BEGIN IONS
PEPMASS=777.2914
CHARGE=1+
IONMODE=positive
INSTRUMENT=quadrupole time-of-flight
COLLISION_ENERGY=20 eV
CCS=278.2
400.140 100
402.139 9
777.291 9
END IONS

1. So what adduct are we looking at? [2M+Na]+
2. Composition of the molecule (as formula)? C19H24ClN3O3
